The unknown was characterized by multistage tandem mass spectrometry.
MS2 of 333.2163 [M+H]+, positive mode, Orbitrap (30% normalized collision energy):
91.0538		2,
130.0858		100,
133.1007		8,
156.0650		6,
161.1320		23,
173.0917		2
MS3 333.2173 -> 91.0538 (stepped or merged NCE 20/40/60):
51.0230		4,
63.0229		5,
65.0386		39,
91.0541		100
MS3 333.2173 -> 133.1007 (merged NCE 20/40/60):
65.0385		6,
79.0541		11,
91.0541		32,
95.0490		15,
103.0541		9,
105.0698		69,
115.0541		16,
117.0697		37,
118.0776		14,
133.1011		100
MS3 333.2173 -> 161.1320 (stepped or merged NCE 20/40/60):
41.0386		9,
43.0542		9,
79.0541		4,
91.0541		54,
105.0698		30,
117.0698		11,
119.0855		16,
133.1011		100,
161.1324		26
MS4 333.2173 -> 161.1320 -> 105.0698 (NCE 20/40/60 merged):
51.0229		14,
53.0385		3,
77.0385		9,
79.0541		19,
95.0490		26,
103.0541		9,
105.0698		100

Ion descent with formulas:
C19H29N2O3+ -(C9H16N2O3)-> C10H13+
C19H29N2O3+ -(C7H12N2O3)-> C12H17+ -(C4H8)-> C8H9+
{"formula": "C19H28N2O3", "smiles": "C1OCC2CN(C(=O)NC(CC)c3ccc(C(C)C)cc3)CC1O2"}
